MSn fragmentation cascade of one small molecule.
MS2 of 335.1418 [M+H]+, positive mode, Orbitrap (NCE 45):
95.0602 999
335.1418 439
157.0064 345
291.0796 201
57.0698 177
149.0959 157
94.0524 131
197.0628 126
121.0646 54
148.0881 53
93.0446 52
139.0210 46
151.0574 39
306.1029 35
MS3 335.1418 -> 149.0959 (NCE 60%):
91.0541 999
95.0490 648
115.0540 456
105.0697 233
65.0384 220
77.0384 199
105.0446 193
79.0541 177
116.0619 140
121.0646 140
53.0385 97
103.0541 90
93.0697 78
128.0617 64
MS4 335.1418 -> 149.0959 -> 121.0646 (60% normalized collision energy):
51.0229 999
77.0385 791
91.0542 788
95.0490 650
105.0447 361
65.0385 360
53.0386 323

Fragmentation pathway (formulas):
C17H23N2O3S+ -(C7H10N2O2S)-> C10H13O+ -(C2H4)-> C8H9O+
Question: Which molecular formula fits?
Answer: C17H22N2O3S
Question: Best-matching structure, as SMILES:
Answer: CCOc1ccc(C(C)(C)C)cc1S(=O)(=O)Nc1ccncc1
Question: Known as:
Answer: 5-tert-Butyl-2-ethoxy-N-pyridin-4-yl-benzenesulfonamide
